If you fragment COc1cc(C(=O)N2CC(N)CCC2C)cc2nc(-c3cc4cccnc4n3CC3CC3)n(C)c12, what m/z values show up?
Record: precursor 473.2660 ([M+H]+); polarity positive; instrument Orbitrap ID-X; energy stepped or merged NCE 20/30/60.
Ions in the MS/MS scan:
m/z height Ion
162.0789 24 C9H10N2O+
169.0764 12 C11H9N2+
170.0842 34 C11H10N2+
247.0981 14 C15H11N4+
302.1169 22
305.1040 28 C17H13N4O2+
359.1503 100 C21H19N4O2+
473.2662 39 C27H33N6O2+
